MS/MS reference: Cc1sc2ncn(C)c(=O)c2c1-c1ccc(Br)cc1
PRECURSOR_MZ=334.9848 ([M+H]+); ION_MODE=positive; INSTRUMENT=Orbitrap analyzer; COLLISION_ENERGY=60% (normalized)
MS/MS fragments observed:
mz;Abundance;Annotation
81.0330;106;
179.0273;93;C8H7N2OS+
186.0369;119;
198.0370;185;
214.0320;109;
215.0400;210;
255.0585;1000;C14H11N2OS+
256.0665;236;C14H12N2OS+
